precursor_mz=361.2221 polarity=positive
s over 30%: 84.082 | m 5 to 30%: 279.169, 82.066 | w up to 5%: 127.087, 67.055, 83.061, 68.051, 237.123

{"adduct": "[M+H]+", "candidate_formulas": "C15H32F3N2O2P (-1.5 ppm), C17H27F3N4O (+3.1 ppm), C20H26F2N4 (+6.3 ppm); 30 CHNOPSFCl formulas within 10 ppm", "formula": "C17H27F3N4O", "precursor_ion": "C17H28F3N4O+", "fragments": "279.169 C13H22F3N2O+; 127.087 C6H11N2O+; 84.082 C5H10N+; 82.066 C5H8N+", "rdbe": "5", "smiles": "Cc1nccn1CC1CCCN1C(=O)NC(CC(C)(C)C)C(F)(F)F", "name": "2-[(2-methyl-1H-imidazol-1-yl)methyl]-N-(1,1,1-trifluoro-4,4-dimethylpentan-2-yl)pyrrolidine-1-carboxamide", "instrument": "Bruker timsTOF Pro 2", "collision_energy": "60 eV", "ccs": "181.9"}
